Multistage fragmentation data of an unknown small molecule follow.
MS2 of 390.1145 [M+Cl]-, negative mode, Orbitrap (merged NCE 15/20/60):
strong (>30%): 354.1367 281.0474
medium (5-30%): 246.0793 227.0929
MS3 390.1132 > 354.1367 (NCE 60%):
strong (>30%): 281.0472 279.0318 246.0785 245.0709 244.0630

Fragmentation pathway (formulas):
C20H22Cl2N3O- -(ClH)-> C20H21ClN3O-
Formula: C20H22ClN3O
Name: amodiaquine
Smiles: CCN(CC)Cc1cc(Nc2ccnc3cc(Cl)ccc23)ccc1O
